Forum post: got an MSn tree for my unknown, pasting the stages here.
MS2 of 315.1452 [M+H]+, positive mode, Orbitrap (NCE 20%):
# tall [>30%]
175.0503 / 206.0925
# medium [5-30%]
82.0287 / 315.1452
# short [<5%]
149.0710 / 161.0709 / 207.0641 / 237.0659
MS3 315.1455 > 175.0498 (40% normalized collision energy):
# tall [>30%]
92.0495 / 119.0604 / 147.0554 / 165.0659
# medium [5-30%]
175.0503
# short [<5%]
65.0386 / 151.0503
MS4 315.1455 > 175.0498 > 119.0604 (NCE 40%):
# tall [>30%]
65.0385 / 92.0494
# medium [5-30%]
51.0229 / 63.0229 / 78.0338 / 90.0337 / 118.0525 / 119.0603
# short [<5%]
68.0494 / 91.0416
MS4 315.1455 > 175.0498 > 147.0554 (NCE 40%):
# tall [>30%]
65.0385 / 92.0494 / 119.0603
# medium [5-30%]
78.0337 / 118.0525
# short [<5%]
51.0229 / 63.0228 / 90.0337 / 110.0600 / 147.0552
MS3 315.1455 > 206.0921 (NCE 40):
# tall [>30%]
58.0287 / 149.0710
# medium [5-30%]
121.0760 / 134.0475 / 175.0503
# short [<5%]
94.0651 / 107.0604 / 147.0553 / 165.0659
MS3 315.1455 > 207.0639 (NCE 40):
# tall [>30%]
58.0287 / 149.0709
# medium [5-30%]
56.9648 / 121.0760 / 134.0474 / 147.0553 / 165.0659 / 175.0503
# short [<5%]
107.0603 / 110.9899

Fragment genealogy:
C16H19N4O3+ -(C7H12N2O)-> C9H7N2O2+ -(C2O2)-> C7H7N2+
C16H19N4O3+ -(C7H12N2O)-> C9H7N2O2+ -(CO)-> C8H7N2O+
C16H19N4O3+ -(C6H7NO)-> C10H12N3O2+
1. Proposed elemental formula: C16H18N4O3
2. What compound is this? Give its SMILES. CCc1nocc1CN(C)C(=O)c1ccc2[nH]c(=O)n(C)c2c1
